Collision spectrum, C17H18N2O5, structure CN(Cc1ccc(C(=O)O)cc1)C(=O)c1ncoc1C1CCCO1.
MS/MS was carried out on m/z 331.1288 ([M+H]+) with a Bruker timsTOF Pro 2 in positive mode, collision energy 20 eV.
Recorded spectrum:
331.1296 (100), 135.0447 (81), 313.1192 (33), 274.1079 (21), 256.0974 (17), 166.0509 (14), 195.0769 (11), 261.0872 (10), 243.0768 (7), 295.1080 (6), 148.0764 (6)
